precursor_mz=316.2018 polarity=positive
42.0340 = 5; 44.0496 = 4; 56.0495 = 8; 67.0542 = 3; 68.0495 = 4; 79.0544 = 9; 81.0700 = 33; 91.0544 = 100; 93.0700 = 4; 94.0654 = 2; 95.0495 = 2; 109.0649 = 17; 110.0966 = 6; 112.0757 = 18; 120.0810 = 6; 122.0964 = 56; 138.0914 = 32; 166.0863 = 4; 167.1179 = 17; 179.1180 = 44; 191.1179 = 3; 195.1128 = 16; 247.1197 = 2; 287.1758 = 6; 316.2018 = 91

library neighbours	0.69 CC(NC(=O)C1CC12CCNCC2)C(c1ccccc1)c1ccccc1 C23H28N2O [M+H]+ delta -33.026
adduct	[M+H]+
formula	C18H25N3O2
fragments	179.1180 C10H15N2O+, 122.0964 C8H12N+, 91.0544 C7H7+
smiles	CN(Cc1ccccc1)C(=O)CNC(=O)C1CC12CCNCC2
instrument	Orbitrap ID-X
collision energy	stepped or merged NCE 20/30/60
